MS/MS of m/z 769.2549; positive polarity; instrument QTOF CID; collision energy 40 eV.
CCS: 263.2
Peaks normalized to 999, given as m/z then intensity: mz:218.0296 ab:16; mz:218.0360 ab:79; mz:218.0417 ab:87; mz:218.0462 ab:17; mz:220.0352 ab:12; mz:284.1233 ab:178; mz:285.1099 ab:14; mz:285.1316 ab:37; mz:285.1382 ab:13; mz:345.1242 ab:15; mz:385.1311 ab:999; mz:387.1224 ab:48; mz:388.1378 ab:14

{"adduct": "[2M+H]+", "formula": "C17H19F3N4OS", "smiles": "O=C(NC1CCCC(C(F)(F)F)C1)c1ccc(CSc2nnc[nH]2)cc1", "name": "4-[(4H-1,2,4-triazol-3-ylsulfanyl)methyl]-N-[3-(trifluoromethyl)cyclohexyl]benzamide"}
